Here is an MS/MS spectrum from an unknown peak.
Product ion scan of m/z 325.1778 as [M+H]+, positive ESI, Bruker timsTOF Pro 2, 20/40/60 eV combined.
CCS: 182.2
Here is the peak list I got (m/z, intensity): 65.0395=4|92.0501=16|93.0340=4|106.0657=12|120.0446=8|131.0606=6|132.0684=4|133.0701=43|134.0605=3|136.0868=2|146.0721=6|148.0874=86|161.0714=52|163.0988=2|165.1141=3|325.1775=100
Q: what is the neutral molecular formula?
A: C17H20N6O
Q: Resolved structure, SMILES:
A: C1CC1c1nc(C)ncc1C(=O)N1CCCC1c1ccc(N)nn1
Q: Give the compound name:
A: 6-[1-(4-cyclopropyl-2-methylpyrimidine-5-carbonyl)pyrrolidin-2-yl]pyridazin-3-amine
